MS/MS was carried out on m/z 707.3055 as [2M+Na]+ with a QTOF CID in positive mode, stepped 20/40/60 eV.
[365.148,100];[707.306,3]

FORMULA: C19H22N2O4
